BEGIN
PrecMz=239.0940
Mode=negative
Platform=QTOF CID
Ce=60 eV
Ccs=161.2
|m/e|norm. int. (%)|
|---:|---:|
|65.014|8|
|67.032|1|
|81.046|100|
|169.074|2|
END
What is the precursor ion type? [M-H]-. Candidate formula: C13H12N4O. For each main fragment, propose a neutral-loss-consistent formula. 81.046 C4H5N2-, 65.014 C3HN2-. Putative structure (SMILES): Cc1[nH]ncc1C(=O)Nc1ccc(CC#N)cc1.
